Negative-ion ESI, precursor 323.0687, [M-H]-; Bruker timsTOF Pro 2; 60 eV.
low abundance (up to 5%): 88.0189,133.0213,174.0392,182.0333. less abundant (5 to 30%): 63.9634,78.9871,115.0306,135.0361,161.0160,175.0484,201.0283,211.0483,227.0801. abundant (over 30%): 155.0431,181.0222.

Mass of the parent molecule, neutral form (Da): 324.0755. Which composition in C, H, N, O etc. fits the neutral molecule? C12H15F3N2O3S. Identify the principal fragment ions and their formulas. 211.0483 C10H6F3N2-; 201.0283 C8H4F3N2O-; 181.0222 C8H3F2N2O-; 175.0484 C7H6F3N2-; 155.0431 C7H5F2N2-. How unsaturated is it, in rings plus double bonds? 5. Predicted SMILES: c1(C(F)(F)F)ccc(NS(C)(=O)=O)c(NC(=O)C(C)C)c1.
